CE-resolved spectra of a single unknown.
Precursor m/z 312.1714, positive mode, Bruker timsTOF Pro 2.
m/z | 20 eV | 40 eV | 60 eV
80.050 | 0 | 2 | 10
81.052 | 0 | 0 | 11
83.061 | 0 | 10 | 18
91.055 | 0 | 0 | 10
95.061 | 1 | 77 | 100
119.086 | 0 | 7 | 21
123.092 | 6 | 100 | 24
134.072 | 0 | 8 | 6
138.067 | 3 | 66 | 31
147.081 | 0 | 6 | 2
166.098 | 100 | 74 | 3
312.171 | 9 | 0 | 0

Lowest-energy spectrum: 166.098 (C8H12N3O+) on top. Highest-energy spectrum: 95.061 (C5H7N2+) on top.
Ionization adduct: [M+H]+
What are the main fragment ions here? 166.098 C8H12N3O+; 138.067 C6H8N3O+; 123.092 C7H11N2+; 119.086 C9H11+; 95.061 C5H7N2+; 83.061 C4H7N2+
Which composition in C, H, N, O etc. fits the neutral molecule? C18H21N3O2
Connectivity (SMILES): Cc1ccc2c(c1C)OCC2NC(=O)c1cc(C2CC2)nn1C
